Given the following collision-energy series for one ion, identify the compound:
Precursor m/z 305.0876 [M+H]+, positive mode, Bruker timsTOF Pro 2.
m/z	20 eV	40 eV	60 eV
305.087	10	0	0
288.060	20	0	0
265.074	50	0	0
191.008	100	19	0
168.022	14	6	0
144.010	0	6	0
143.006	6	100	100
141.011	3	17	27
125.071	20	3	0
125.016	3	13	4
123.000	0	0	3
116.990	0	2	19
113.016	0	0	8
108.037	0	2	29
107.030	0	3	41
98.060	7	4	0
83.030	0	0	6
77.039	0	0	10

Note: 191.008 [C8H6ClF2O+] is the top peak at low CE, replaced by 143.006 [C7H5ClF+] once the energy is high.
Which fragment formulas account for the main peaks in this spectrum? 288.060 C13H13ClF2NO2+; 265.074 C13H14ClN2O2+; 191.008 C8H6ClF2O+; 143.006 C7H5ClF+; 141.011 C7H6ClO+; 125.071 C6H9N2O+
Molecular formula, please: C13H15ClF2N2O2
What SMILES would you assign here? O=C1CCC(NCc2cc(Cl)ccc2OC(F)F)CN1
Record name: 5-({[5-chloro-2-(difluoromethoxy)phenyl]methyl}amino)piperidin-2-one
